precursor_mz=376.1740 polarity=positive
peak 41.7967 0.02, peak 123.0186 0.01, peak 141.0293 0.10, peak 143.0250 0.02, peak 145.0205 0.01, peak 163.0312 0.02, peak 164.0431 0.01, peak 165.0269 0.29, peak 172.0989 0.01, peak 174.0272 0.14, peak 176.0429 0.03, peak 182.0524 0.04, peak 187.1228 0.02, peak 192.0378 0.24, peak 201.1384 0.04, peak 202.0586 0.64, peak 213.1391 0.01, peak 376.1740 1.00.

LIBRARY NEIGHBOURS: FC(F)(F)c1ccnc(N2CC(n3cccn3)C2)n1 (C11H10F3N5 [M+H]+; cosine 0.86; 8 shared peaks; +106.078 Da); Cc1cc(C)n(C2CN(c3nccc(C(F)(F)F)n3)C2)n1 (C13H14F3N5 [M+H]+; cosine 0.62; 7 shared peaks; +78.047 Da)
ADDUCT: [M+H]+
NEUTRAL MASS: 375.1671
FORMULA: C19H20F3N5
RDBE: 11
SMILES: CC(C)(C)c1nc2ccccc2n1C1CN(c2nccc(C(F)(F)F)n2)C1
INSTRUMENT: Orbitrap ID-X
COLLISION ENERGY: stepped or merged NCE 20/45/60
